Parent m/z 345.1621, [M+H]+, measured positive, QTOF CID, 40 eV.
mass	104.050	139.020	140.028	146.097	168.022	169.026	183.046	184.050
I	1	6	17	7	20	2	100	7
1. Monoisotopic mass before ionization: 344.1536
2. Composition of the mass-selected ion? C19H22FN2O3+
3. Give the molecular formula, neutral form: C19H21FN2O3
4. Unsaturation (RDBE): 10
5. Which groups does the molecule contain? amide, methoxy, aniline nitrogen, benzene ring, pyrrolidine, aryl fluoride
6. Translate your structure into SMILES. COc1ccc(F)c(C(=O)NC2CCN(c3ccccc3)C2)c1OC
7. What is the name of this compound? 6-fluoro-2,3-dimethoxy-N-(1-phenylpyrrolidin-3-yl)benzamide
